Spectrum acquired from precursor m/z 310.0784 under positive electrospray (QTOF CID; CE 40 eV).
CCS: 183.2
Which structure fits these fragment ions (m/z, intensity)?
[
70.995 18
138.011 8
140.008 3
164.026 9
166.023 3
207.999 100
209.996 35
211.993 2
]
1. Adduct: [M+H]+
2. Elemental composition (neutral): C14H16ClN3OS
3. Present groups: amide, tertiary amine, benzene ring, thiazole, aryl chloride
4. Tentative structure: CN(C)CC(=O)NCc1cnc(-c2ccc(Cl)cc2)s1
